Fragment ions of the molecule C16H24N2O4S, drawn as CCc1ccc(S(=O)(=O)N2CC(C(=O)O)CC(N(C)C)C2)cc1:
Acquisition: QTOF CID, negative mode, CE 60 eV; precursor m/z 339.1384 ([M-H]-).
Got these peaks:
239.0862 36 C11H15N2O2S-
184.0435 416 C8H10NO2S-
169.0325 999 C8H9O2S-
160.0871 28
121.0661 103 C8H9O-
120.0818 173 C8H10N-
119.0726 75
105.0717 529 C8H9-
79.9812 24 H2NO2S-
64.9701 52 HO2S-
63.9633 94 O2S-
CCS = 186.7
